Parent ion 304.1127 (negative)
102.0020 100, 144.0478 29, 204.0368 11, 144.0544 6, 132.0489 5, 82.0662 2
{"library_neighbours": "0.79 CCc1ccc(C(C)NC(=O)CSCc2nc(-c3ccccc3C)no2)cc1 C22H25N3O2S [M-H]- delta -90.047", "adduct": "[M-H]-", "neutral_mass": "305.1198", "formula": "C15H19N3O2S", "smiles": "Cc1ccccc1-c1noc(CSCC(=O)NC(C)C)n1", "name": "2-({[3-(2-methylphenyl)-1,2,4-oxadiazol-5-yl]methyl}sulfanyl)-N-(propan-2-yl)acetamide", "instrument": "Bruker timsTOF Pro 2", "collision_energy": "20 eV", "ccs": "170.1"}
